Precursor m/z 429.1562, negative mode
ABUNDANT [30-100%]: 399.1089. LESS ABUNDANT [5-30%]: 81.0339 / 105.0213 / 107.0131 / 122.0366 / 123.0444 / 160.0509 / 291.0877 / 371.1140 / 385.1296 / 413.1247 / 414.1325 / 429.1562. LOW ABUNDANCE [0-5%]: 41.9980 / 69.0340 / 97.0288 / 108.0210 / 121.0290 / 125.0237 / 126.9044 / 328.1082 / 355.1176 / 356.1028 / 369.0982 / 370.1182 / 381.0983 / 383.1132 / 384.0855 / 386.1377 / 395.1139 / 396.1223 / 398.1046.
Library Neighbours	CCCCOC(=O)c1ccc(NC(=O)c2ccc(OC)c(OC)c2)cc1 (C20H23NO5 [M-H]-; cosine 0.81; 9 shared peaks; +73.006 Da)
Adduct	[M-H]-
Formula	C24H22N4O4
Fragments	414.1325 C23H18N4O4-, 413.1247 C23H17N4O4-, 399.1089 C22H15N4O4-, 385.1296 C22H17N4O3-, 291.0877 C16H11N4O2-
Diagnostic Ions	41.9980 = cyanate
Smiles	COc1ccc(C(=O)Nc2ccc(-n3c(C)nc4ncccc4c3=O)cc2C)cc1OC
Instrument	Orbitrap ID-X
Collision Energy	NCE 45
